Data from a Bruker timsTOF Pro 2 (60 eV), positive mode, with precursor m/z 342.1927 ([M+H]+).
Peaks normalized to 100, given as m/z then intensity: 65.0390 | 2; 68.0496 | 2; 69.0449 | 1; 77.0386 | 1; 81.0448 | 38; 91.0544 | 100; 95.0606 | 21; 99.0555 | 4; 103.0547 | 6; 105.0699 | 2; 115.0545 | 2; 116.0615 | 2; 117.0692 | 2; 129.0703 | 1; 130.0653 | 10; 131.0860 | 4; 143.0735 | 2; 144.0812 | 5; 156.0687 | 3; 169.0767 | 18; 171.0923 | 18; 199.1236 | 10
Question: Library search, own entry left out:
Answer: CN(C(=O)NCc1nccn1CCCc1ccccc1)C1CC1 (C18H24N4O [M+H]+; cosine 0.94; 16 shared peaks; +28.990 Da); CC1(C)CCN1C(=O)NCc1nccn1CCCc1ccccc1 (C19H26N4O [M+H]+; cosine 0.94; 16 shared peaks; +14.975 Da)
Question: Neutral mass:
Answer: 341.1852
Question: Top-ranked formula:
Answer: C18H23N5O2
Question: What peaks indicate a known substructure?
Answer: 91.0544 = benzyl/tropylium
Question: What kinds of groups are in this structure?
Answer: lactam; urea; benzene ring; piperazine; imidazole
Question: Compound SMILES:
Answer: O=C1CN(C(=O)NCc2nccn2CCCc2ccccc2)CCN1
